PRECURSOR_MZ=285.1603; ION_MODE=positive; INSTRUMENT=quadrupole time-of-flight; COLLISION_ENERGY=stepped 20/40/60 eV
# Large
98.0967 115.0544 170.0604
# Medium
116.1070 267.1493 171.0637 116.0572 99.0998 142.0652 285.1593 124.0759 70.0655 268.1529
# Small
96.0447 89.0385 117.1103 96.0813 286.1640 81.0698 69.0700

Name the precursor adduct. [M+H]+. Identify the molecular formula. C17H20N2O2. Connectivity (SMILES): c1(-c2ccccc2)ccc(C(=O)N2CCCC(C)(O)C2)[nH]1.
